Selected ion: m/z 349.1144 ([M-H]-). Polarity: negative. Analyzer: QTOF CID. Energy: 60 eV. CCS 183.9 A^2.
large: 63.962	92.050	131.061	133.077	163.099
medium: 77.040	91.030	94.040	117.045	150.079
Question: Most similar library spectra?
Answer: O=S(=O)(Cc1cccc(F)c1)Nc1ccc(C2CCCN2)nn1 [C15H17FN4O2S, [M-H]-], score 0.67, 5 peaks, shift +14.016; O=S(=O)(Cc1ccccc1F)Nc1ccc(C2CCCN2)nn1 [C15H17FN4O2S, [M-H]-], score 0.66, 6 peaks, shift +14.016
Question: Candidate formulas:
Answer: C18H23ClN2OS (-0.8 ppm), C16H19FN4O2S (+1.1 ppm), C9H22ClF2N6O2P (+5.2 ppm), C9H16F2N10OS (+5.6 ppm), C13H20F6N2S (-9.9 ppm); 92 CHNOPSFCl formulas within 10 ppm
Question: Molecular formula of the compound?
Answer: C16H19FN4O2S
Question: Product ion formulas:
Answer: 163.099 C8H11N4-; 133.077 C8H9N2-; 131.061 C8H7N2-; 117.045 C7H5N2-; 94.040 C4H4N3-; 91.030 C5H3N2-; 77.040 C6H5-; 63.962 O2S-
Question: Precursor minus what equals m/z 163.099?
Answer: C8H7FO2S
Question: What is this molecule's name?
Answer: 1-(2-fluoro-4-methylphenyl)-N-[6-(pyrrolidin-2-yl)pyridazin-3-yl]methanesulfonamide
Question: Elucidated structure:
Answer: Cc1ccc(CS(=O)(=O)Nc2ccc(C3CCCN3)nn2)c(F)c1
